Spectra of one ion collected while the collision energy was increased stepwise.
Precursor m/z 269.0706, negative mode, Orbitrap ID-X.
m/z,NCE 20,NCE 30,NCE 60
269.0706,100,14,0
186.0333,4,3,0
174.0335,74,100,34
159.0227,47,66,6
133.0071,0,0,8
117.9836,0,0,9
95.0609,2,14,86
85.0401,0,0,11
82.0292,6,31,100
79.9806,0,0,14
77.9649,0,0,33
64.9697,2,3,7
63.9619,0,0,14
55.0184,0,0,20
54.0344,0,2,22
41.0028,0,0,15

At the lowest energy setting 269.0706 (C10H13N4O3S-) is the base peak; at the highest, 82.0292 (C4H4NO-) is.
adduct: [M-H]-
fragments: 174.0335 C5H8N3O2S-, 159.0227 C5H7N2O2S-, 95.0609 C5H7N2-, 82.0292 C4H4NO-, 79.9806 H2NO2S-, 77.9649 NO2S-, 63.9619 O2S-, 54.0344 C3H4N-
formula: C10H14N4O3S
smiles: Cc1nn(C)cc1S(=O)(=O)NCc1ocnc1C
